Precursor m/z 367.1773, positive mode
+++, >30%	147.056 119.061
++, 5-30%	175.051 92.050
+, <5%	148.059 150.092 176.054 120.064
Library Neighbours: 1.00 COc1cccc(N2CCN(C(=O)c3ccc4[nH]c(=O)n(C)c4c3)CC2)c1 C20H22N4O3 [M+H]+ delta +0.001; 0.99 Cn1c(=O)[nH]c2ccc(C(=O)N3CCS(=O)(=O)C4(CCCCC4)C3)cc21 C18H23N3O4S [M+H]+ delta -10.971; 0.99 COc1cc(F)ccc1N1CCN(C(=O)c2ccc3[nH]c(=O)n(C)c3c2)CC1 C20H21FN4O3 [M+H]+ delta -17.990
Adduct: [M+H-H2O]+
Formula: C20H24N4O4
Smiles: N(C(=O)c1[nH]c(CC)c(C(=O)OC)c1C)c1cccc(N2CCCNC2=O)c1
Instrument: Bruker timsTOF Pro 2
Collision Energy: 60 eV
Ccs: 197.4
